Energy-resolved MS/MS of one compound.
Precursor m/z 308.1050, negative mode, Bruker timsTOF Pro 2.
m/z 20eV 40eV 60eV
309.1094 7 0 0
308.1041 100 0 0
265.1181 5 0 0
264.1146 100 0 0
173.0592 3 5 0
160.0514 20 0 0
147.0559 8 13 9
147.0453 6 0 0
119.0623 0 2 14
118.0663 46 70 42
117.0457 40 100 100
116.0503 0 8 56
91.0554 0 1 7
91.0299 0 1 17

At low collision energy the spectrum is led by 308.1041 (C17H14N3O3-); at high energy, 117.0457 (C7H5N2-) takes over.
- Ion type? [M-H]-
- Give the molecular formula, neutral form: C17H15N3O3
- Deduced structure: O=C(NC(Cc1ccccc1)C(=O)O)c1ccc2nccn2c1
